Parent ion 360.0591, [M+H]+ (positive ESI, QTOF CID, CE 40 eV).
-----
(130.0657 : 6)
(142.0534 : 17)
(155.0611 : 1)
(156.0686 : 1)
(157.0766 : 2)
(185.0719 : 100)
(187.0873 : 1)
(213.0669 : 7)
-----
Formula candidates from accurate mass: C15H13N5O2S2 (+2.1 ppm), C8H17ClF3N3O5S (-3.1 ppm), C11H13N5O7S (-4.9 ppm), C15H5F4N7 (-6.8 ppm), C9H13ClF3N7OS (-6.9 ppm); 135 CHNOPSFCl formulas within 10 ppm
Which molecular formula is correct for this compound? C15H13N5O2S2
State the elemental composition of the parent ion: C15H14N5O2S2+
Please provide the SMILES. CSc1nnc(NC(=O)c2nn(-c3cccc(C)c3)ccc2=O)s1
What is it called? 1-(3-methylphenyl)-N-[5-(methylsulfanyl)-1,3,4-thiadiazol-2-yl]-4-oxo-1,4-dihydropyridazine-3-carboxamide
